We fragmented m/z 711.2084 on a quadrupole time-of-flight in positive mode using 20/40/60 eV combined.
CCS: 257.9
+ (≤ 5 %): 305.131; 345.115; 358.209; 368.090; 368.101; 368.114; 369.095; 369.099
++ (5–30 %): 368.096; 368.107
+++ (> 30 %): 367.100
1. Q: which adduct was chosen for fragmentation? [2M+Na]+
2. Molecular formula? C17H17FN4OS
